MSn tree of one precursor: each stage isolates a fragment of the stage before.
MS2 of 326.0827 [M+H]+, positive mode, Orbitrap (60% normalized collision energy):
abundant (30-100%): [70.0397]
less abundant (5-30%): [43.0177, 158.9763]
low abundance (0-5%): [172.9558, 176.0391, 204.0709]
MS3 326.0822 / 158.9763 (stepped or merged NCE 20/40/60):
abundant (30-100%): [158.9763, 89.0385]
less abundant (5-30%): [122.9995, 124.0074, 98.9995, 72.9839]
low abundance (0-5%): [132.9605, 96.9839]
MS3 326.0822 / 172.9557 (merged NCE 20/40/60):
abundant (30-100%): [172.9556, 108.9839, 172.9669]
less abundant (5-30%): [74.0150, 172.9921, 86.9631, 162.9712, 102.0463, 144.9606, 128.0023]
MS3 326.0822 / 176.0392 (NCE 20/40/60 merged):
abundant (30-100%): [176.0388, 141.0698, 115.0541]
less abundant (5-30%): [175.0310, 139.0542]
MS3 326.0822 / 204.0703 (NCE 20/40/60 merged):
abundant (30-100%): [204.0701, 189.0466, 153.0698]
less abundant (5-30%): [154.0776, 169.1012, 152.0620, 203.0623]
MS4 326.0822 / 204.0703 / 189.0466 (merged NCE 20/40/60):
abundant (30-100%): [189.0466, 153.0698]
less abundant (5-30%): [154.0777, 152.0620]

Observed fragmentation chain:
C15H18Cl2N3O+, minus C2H5ClN3O gives C13H13Cl+, minus CH3 gives C12H10Cl+
Question: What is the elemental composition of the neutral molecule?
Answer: C15H17Cl2N3O
Question: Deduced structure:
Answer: CC(C)(C)C(O)C(=Cc1ccc(Cl)cc1Cl)n1cncn1
Question: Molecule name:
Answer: Diniconazole
